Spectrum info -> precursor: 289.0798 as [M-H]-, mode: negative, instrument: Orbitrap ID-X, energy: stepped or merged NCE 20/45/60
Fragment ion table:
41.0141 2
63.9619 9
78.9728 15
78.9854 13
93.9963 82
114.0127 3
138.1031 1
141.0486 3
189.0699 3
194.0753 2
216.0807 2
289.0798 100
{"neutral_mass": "290.0871", "formula": "C10H18N4O2S2", "rdbe": "4", "smiles": "c1(N2CCCCC2CNS(C)(=O)=O)nc(C)ns1"}
